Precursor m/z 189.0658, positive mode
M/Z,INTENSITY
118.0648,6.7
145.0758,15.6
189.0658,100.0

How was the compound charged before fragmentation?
[M+H]+
What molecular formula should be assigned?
C10H8N2O2
Fragment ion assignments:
145.0758 C9H9N2+
Equivalents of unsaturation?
8
Inferred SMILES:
O=C(O)c1ccc(-n2cccn2)cc1
Assigned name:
4-(1H-Pyrazol-1-yl)benzoic acid
Instrument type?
Orbitrap ID-X
Energy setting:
NCE 20
